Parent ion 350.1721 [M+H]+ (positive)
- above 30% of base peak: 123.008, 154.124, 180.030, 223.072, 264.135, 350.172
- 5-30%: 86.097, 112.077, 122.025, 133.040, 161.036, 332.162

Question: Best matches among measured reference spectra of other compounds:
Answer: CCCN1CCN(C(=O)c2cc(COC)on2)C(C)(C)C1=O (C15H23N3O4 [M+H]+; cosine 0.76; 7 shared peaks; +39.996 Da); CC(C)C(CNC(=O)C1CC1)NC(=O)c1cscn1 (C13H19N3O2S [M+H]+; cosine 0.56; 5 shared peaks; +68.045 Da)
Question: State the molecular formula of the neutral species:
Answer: C17H23N3O5
Question: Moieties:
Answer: carboxylic acid; amide; lactam; pyridine; piperazine
Question: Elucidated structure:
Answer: CCCN1CCN(C(=O)c2cccn(CC(=O)O)c2=O)C(C)(C)C1=O
Question: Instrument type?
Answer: Bruker timsTOF Pro 2
Question: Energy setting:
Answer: stepped 20/40/60 eV
Question: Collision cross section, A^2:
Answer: 183.1
